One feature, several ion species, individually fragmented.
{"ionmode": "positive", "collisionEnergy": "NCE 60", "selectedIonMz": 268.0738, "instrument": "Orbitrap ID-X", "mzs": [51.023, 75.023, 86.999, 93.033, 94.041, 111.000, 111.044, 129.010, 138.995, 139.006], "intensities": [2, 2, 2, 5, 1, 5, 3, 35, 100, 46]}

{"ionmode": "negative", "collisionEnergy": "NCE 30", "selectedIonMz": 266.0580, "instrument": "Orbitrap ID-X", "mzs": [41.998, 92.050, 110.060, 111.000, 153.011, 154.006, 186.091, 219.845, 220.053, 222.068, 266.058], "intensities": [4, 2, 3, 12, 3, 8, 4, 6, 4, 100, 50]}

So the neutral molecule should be 267.0665 from 268.0738 as [M+H]+, 267.0653 from 266.0580 as [M-H]-.
Identify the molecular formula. C13H14ClNO3
Top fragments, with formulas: from the [M-H]- precursor, 222.068 C12H13ClNO-, 220.053 C12H11ClNO-, 154.006 C7H5ClNO-, 111.000 C6H4Cl-, 41.998 CNO-
Structure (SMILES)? c1cc(Cl)ccc1C(=O)N1CCC(C(=O)O)CC1
